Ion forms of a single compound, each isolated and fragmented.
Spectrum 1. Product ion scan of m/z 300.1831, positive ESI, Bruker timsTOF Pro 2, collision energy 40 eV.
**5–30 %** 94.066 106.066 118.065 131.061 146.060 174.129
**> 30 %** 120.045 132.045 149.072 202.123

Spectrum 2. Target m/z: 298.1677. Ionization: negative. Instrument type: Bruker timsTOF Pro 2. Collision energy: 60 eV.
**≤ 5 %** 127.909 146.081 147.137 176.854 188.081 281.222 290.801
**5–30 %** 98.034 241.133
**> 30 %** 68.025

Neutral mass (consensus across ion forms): 299.1758 from 300.1831 as [M+H]+; 299.1750 from 298.1677 as [M-H]-
1. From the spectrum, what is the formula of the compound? C16H21N5O
2. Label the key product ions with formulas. from the [M+H]+ precursor, 202.123 C13H16NO+; 149.072 C8H9N2O+; 132.045 C8H6NO+; 120.045 C7H6NO+; 106.066 C7H8N+
3. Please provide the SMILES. O=C(NCc1c[nH]nn1)c1ccc(N2CCCCCC2)cc1
